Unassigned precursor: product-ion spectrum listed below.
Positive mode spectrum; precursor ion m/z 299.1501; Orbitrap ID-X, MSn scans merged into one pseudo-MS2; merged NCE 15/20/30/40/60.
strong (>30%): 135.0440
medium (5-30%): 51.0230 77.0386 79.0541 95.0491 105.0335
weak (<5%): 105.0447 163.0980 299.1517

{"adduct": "[M+H]+", "precursor_ion": "C16H19N4O2+", "fragments": "135.0440 C8H7O2+, 105.0335 C7H5O+, 95.0491 C6H7O+, 79.0541 C6H7+, 77.0386 C6H5+, 51.0230 C4H3+", "formula": "C16H18N4O2", "class": "Diazinanes / Piperazines", "smiles": "c1cnc(N2CCN(Cc3ccc4c(c3)OCO4)CC2)nc1", "name": "piribedil"}
